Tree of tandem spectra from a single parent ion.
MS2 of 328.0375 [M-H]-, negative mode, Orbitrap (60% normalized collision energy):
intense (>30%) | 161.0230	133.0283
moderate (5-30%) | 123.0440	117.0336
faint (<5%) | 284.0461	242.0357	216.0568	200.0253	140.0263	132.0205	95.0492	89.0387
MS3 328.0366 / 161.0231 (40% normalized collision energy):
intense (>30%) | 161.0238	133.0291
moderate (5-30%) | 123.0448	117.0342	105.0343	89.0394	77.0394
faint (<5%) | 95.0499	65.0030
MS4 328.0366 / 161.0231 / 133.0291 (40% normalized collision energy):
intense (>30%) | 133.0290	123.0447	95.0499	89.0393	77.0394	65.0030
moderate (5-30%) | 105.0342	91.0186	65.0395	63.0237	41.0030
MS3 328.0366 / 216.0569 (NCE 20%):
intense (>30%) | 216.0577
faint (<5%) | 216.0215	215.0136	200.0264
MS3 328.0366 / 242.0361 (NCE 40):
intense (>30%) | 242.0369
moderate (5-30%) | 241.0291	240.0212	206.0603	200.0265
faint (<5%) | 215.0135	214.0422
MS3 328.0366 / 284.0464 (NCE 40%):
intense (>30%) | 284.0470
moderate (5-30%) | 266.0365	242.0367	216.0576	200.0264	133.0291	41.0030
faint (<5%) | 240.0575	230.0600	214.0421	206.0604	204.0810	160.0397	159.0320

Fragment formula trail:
C17H11ClNO4-, minus CO2 gives C16H11ClNO2-
formula: C17H12ClNO4
smiles: Cc1ccc(Cl)cc1NC(=O)c1cc2ccc(O)cc2oc1=O
name: N-(5-chloro-2-methylphenyl)-7-hydroxy-2-oxo-2H-chromene-3-carboxamide
